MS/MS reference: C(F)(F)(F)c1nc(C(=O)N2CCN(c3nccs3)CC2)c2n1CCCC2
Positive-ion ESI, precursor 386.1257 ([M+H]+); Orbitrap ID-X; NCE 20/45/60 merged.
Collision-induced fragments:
- INTENSE: 235.0688 [C12H9F2N2O+]
- MODERATE: 94.0647 / 189.0630 [C8H8F3N2+] / 386.1251 [C16H19F3N5OS+]
- FAINT: 169.0568 [C8H7F2N2+] / 172.0365 [C8H5F3N+] / 175.0474 [C7H6F3N2+] / 260.1001 [C11H13F3N3O+]
